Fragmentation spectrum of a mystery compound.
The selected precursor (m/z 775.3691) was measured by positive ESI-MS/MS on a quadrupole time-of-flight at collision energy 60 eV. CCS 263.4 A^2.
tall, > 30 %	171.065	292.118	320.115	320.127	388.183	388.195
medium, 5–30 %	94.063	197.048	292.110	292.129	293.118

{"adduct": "[2M+H]+", "neutral_mass": "387.1808", "precursor_ion": "C42H43N14O2+", "fragments": "320.127 C16H14N7O+, 292.129 C15H14N7+, 171.065 C9H7N4+", "formula": "C21H21N7O", "rdbe": "15", "groups": "benzene ring", "smiles": "c1cnc2cc(-c3noc(C4CCc5nnn(C6CCCC6)c5C4)n3)ccc2n1"}
